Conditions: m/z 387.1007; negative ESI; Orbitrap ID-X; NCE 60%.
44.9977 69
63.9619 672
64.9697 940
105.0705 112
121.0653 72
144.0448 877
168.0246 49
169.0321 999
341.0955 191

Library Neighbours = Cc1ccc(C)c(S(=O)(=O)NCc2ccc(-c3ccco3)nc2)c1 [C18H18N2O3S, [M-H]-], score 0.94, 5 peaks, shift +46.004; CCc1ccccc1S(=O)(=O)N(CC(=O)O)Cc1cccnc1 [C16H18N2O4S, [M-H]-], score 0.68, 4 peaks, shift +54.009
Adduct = [M+HCOO]-
Formula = C18H18N2O3S
Fragments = 341.0955 C18H17N2O3S-, 169.0321 C8H9O2S-, 168.0246 C8H8O2S-, 144.0448 C9H6NO-, 105.0705 C8H9-, 64.9697 HO2S-, 63.9619 O2S-
Neutral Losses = CH2O2 (formic acid from the adduct) to 341.0955
Smiles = Cc1ccc(S(=O)(=O)NCc2cncc(-c3ccco3)c2)cc1C
